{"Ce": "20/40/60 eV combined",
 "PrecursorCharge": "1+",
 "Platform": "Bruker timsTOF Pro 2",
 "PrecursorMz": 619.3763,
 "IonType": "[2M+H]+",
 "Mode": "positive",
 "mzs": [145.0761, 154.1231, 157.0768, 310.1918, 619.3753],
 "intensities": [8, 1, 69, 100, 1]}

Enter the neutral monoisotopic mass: 309.1841
Suggest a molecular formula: C19H23N3O
Candidate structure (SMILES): O=C(NCc1ccc(-c2c[nH]cn2)cc1)C1CCC2(CC1)CC2
